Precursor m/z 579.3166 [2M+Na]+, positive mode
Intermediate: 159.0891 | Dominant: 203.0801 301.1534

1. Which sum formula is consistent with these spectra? C15H22N2O3
2. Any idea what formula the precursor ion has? C30H44N4NaO6+
3. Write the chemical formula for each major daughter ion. 301.1534 C15H22N2NaO3+; 203.0801 C9H12N2NaO2+; 159.0891 C8H12N2Na+
4. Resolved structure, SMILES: Cc1nc(C(=O)OCC2CCCCO2)c2n1CCCC2
5. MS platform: Bruker timsTOF Pro 2
6. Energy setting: 60 eV
7. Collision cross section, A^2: 238.8
